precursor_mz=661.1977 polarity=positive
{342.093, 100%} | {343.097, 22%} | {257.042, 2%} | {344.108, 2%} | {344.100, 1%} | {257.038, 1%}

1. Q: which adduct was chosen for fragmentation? [2M+Na]+
2. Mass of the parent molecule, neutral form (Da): 319.1031
3. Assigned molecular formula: C14H16F3NO4
4. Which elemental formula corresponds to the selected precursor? C28H32F6N2NaO8+
5. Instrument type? Bruker timsTOF Pro 2
6. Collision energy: 40 eV
7. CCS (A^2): 225.4
